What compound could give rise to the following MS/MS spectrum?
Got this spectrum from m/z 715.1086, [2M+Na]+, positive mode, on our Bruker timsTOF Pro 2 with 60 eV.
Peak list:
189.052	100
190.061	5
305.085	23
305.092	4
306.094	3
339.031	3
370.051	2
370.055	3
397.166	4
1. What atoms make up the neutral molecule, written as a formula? C14H13F3N2O3S
2. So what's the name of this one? 5-methyl-2-{[4-(2,2,2-trifluoroethoxy)phenyl]methanesulfonyl}pyrimidine
3. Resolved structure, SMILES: Cc1cnc(S(=O)(=O)Cc2ccc(OCC(F)(F)F)cc2)nc1
